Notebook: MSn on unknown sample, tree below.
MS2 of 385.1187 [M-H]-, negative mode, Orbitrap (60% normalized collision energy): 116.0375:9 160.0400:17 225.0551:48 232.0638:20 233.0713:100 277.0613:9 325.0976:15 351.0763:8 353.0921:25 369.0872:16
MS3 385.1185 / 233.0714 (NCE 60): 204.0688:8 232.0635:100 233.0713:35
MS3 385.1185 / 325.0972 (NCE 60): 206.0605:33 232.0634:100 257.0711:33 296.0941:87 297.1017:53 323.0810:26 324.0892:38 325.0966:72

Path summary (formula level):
C23H17N2O4-, minus C8H8O3 gives C15H9N2O-
C23H17N2O4-, minus C2H4O2 gives C21H13N2O2-
1. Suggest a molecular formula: C23H18N2O4
2. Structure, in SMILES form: COc1ccccc1-n1c(C=Cc2ccc(O)c(O)c2)nc2ccccc2c1=O
